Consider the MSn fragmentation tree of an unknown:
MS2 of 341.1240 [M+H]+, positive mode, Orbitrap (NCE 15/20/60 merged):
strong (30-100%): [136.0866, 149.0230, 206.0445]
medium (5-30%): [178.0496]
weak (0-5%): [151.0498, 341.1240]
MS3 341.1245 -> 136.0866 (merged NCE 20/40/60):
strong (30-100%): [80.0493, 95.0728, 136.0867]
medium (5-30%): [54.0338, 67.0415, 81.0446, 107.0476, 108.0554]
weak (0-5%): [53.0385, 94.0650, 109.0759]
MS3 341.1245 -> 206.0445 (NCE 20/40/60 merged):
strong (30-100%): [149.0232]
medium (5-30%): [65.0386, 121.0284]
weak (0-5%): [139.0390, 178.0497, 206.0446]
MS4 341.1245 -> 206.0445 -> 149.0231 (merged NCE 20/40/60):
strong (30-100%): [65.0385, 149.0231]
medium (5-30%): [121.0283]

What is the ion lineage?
C17H17N4O4+ -(C10H7NO4)-> C7H10N3+
Q: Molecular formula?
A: C17H16N4O4
Q: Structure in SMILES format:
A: CCn1cccc1-c1noc(CNC(=O)c2ccc3c(c2)OCO3)n1
